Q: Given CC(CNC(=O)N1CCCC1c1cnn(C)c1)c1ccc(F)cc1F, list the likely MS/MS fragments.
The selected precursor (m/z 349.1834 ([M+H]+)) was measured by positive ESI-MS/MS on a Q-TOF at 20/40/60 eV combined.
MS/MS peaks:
70.0651 999
127.0350 59
135.0918 30
155.0276 47
267.1308 64
349.1838 106
